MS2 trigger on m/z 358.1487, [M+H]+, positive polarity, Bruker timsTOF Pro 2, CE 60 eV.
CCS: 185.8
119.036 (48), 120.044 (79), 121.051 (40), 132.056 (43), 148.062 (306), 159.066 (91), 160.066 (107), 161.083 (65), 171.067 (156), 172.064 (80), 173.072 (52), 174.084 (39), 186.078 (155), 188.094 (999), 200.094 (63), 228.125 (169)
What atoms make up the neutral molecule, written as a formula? C18H17F2N5O. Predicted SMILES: Fc1cc(F)cc(OC2CCN(c3ncnc4c3ncn4C3CC3)C2)c1.
